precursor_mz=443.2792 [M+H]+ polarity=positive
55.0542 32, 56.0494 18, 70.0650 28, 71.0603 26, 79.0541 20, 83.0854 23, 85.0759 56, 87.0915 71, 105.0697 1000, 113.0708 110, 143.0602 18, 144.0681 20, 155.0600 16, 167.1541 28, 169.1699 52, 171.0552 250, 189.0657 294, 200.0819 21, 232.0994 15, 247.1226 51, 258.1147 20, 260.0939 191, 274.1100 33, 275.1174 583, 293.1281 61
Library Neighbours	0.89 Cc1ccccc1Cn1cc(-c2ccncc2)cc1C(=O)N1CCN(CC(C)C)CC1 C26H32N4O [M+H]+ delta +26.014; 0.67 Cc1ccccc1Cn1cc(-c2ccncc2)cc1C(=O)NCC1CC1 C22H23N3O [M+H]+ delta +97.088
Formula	C28H34N4O
Fragments	275.1174 C18H15N2O+, 260.0939 C17H12N2O+, 171.0552 C10H7N2O+, 169.1699 C10H21N2+, 113.0708 C5H9N2O+, 105.0697 C8H9+, 87.0915 C4H11N2+, 85.0759 C4H9N2+
Smiles	Cc1ccc(Cn2cc(-c3ccncc3)cc2C(=O)N2CCN(C3CCCCC3)CC2)cc1
Name	1-CYCLOHEXYL-4-{1-[(4-METHYLPHENYL)METHYL]-4-(PYRIDIN-4-YL)-1H-PYRROLE-2-CARBONYL}PIPERAZINE
Instrument	Orbitrap ID-X
Collision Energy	NCE 60%
